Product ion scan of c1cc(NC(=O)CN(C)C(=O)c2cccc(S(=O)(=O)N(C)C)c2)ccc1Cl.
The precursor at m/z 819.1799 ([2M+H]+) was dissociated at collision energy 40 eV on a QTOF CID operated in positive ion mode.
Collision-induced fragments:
|| Peak m/z || I ||
|| 212.038 || 16 ||
|| 255.079 || 26 ||
|| 283.075 || 100 ||
